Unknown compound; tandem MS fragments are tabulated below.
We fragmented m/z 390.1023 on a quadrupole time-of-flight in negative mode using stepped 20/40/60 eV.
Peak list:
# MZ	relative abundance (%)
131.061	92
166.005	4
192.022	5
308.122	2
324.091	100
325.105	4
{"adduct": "[M+HCOO]-", "formula": "C18H17ClFN3O", "smiles": "Cc1nc2ccccc2n1CCNC(=O)Cc1c(F)cccc1Cl", "name": "2-(2-chloro-6-fluorophenyl)-N-[2-(2-methyl-1H-1,3-benzodiazol-1-yl)ethyl]acetamide"}
